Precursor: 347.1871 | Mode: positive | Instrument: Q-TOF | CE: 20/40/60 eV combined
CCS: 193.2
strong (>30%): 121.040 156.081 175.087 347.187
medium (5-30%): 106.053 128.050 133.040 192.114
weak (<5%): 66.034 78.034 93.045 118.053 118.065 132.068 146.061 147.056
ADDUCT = [M+H]+
FORMULA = C21H22N4O
GROUPS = amide, aniline nitrogen, benzene ring, pyridine
SMILES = O=C(NCCc1ccc2ccccc2n1)c1ccc(NCC2CC2)nc1
